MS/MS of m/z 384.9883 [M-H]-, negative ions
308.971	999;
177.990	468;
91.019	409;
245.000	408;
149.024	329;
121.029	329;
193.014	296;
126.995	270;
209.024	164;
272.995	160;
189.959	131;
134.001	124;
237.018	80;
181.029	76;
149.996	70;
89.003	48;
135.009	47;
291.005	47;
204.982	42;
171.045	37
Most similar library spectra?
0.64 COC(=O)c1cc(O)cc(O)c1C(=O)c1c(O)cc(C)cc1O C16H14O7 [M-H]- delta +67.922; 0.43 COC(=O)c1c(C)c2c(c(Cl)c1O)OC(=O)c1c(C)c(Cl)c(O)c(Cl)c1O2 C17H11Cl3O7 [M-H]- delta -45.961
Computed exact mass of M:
385.9960
Which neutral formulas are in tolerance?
C26H7ClS (-0.3 ppm), C16H12Cl2O7 (-1.1 ppm), C12H8Cl2F4N4O2 (-1.2 ppm), C13H4Cl2N10O (+2.4 ppm), C13H11N2O8PS (-4.7 ppm); 111 CHNOPSFCl formulas within 5 ppm
Which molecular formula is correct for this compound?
C16H12Cl2O7
Elucidated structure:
COc1c(Cl)c(C)c(Cl)c(O)c1C(=O)c1c(O)cc(O)cc1C(=O)O
Instrument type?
Orbitrap ID-X
Energy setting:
60% (normalized)
